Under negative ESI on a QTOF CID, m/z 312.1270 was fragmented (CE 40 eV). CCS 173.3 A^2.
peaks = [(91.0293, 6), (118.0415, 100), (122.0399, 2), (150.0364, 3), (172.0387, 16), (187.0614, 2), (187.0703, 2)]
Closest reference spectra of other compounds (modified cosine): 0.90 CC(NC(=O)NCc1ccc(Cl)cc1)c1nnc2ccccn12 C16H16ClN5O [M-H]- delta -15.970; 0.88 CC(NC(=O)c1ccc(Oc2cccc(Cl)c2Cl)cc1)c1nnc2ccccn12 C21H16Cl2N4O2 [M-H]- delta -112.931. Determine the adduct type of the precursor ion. [M-H]-. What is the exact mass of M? 313.1339. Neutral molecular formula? C16H16FN5O. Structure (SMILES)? CC(NC(=O)NCc1ccc(F)cc1)c1nnc2ccccn12.
